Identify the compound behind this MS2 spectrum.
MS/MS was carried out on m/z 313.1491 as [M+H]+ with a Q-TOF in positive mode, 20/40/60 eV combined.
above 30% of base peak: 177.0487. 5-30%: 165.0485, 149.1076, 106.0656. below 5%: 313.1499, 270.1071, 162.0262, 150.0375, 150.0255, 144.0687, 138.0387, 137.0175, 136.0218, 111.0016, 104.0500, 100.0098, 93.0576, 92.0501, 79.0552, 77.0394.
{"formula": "C17H20N4S", "smiles": "CN(CCc1ccncc1)Cc1c(C2CC2)nc2sccn12"}
